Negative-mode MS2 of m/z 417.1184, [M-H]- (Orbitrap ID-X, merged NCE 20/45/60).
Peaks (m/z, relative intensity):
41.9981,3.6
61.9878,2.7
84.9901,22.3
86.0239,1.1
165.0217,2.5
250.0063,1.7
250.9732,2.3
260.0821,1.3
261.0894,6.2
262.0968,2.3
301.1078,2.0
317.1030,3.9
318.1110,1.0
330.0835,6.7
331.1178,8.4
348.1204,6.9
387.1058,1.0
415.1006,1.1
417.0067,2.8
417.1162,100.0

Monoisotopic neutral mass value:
418.1253
Deduce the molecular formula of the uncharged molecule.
C20H17F3N4O3
Label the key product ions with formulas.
331.1178 C17H14F3N4-, 84.9901 CF3O-, 41.9981 CNO-
RDBE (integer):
13
Compound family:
Organoheterocyclic compounds > Diazines > Pyrimidines and pyrimidine derivatives
Tentative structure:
O=C(NCCO)c1cccc(-c2cc(Nc3ccc(OC(F)(F)F)cc3)ncn2)c1
Identify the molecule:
GNF-5
